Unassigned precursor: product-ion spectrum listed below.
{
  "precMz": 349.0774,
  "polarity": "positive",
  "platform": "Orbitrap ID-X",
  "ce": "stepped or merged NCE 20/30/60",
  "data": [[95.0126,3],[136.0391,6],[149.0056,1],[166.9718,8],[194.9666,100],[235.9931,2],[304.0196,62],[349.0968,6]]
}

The [M+H]+ assignment implies a neutral mass of 349.0774 - 1.0073 = 348.0701 Da.
Accurate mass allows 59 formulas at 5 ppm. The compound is C17H17ClN2O2S (+0.6 ppm, 10 rings plus double bonds).
MS2 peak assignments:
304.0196 C15H11ClNO2S+, loss of dimethylamine or ethylamine (C2H7N)
194.9666 C9H4ClOS+, loss of C8H14N2O
166.9718 C8H4ClS+, loss of C9H14N2O2
136.0391 C7H6NO2+, loss of C10H12ClNS
Annotation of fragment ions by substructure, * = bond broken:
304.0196 *C(CNC(=O)c1sc2ccccc2c1Cl)c1ccco1
194.9666 *C(=O)c1sc2ccccc2c1Cl
166.9718 *c1sc2ccccc2c1Cl
136.0391 *C(=O)NCC(*)c1ccco1
Record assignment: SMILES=CN(C)C(CNC(=O)c1sc2ccccc2c1Cl)c1ccco1; formula=C17H17ClN2O2S
No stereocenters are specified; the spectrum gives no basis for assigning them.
